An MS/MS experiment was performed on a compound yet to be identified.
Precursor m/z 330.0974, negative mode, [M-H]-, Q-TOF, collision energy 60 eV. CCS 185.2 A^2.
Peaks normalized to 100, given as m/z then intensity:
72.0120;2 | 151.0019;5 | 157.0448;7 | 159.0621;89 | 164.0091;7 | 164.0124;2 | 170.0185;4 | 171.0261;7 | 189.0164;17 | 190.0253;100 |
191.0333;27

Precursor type [M-H]-; M(neutral) = 330.0974 + 1.0073 = 331.1047 Da.
Elemental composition C18H18FNO2S (+1.4 ppm, RDBE 10), picked from 63 formulas within 10 ppm.
MS2 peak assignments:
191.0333 C11H8FS-, loss of C7H9NO2
190.0253 C11H7FS-, loss of C7H10NO2
189.0164 C11H6FS-, loss of C7H11NO2
170.0185 C11H6S-, loss of C7H11FNO2
Explained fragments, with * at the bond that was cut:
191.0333 *c1cc(-c2ccc(F)cc2)c(C)s1
190.0253 *c1cc(-c2ccc(F)cc2)c(C)s1
189.0164 *c1cc(-c2ccc(F)cc2)c(C)s1
170.0185 *c1ccc(-c2cc(*)sc2C)cc1
Record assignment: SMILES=Cc1sc(C(=O)NC2C=CC(CO)C2)cc1-c1ccc(F)cc1; formula=C18H18FNO2S
